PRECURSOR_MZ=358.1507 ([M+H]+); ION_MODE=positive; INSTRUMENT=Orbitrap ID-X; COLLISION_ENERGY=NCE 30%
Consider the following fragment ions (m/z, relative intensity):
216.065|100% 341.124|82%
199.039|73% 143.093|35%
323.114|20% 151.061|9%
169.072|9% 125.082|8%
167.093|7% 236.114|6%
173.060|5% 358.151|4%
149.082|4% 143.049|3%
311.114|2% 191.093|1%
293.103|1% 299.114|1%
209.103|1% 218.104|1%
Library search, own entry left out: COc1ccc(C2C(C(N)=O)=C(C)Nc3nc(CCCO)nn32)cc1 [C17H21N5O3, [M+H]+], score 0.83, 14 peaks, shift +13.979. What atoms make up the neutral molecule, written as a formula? C17H19N5O4. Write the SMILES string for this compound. CC1=C(C(N)=O)C(c2ccc3c(c2)OCO3)n2nc(CCCO)nc2N1.
